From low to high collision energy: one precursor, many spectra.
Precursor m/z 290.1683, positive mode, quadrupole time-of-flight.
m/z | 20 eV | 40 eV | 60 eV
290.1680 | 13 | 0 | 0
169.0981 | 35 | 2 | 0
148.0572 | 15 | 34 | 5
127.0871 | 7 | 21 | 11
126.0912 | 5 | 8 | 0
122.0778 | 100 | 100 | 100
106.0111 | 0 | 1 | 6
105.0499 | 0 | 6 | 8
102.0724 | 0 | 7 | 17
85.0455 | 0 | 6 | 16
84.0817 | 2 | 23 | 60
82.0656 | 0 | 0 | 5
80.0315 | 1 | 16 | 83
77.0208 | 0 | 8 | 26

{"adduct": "[M+H]+", "fragments": "169.0981 C8H13N2O2+; 148.0572 C6H8F2NO+; 127.0871 C6H11N2O+; 122.0778 C5H10F2N+; 102.0724 C5H9FN+; 85.0455 C5H6F+; 84.0817 C5H10N+; 80.0315 C2H4F2N+", "formula": "C13H21F2N3O2", "smiles": "CC(=O)N1CCC(NC(=O)N2CCCC2C(F)F)CC1"}
